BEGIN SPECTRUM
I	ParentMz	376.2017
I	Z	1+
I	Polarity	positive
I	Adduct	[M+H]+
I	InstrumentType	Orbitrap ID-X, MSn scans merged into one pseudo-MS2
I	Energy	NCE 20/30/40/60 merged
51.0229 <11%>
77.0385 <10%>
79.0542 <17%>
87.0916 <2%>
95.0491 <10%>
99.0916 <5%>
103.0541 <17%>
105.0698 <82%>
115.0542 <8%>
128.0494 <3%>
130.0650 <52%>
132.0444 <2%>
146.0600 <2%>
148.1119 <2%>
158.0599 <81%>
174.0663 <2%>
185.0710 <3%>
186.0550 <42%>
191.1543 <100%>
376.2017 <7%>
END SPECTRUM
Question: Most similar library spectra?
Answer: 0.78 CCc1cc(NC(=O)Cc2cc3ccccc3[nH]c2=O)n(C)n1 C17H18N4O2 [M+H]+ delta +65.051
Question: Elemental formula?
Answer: C23H25N3O2
Question: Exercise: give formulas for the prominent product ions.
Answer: 191.1543 C12H19N2+; 186.0550 C11H8NO2+; 158.0599 C10H8NO+; 130.0650 C9H8N+; 105.0698 C8H9+
Question: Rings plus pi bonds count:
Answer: 13
Question: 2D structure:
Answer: O=C(Cc1cc2ccccc2[nH]c1=O)N1CCN(CCc2ccccc2)CC1
